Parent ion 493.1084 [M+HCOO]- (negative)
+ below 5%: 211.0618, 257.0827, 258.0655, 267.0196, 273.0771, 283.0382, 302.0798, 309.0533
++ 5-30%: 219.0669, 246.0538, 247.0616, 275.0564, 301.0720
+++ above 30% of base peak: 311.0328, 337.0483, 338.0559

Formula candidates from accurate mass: C24H18ClFN4O2 (-0.1 ppm), C15H24Cl2F2N4O5 (+2.3 ppm), C12H26ClF4N4O3PS (+3.1 ppm); 165 CHNOPSFCl formulas within 5 ppm
Which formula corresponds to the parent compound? C24H18ClFN4O2
Determine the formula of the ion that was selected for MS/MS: C25H19ClFN4O4-
Compound: Allitinib
Write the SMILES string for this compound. C=CC(=O)Nc1ccc2ncnc(Nc3ccc(OCc4cccc(F)c4)c(Cl)c3)c2c1
Instrument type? Orbitrap ID-X
CE: 60% (normalized)
